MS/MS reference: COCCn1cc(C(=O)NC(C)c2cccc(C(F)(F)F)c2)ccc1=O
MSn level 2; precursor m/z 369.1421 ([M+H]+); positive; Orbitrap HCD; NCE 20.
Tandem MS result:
**weak (0-5%)** 163.0752
**medium (5-30%)** 165.0658 [C8H9N2O2+] 173.0573 [C9H8F3+] 197.0919 [C9H13N2O3+]
**strong (30-100%)** 337.1155 [C17H16F3N2O2+] 369.1413 [C18H20F3N2O3+]
